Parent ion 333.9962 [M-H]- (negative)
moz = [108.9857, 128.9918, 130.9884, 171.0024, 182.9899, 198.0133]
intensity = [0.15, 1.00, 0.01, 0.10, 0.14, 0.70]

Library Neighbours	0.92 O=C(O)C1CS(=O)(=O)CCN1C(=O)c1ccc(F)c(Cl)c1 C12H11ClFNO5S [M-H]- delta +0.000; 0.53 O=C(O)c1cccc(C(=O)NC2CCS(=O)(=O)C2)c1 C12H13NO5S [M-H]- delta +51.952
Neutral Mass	335.0030
Formula	C12H11ClFNO5S
Fragments	198.0133 C9H6ClFNO-; 171.0024 C8H5ClFO-; 128.9918 C6H3ClF-
Smiles	O=C(O)C1CS(=O)(=O)CCN1C(=O)c1ccc(Cl)c(F)c1
Name	4-(4-chloro-3-fluorobenzoyl)-1,1-dioxo-1lambda6-thiomorpholine-3-carboxylic acid
Instrument	Bruker timsTOF Pro 2
Collision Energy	40 eV
Ccs	167.7
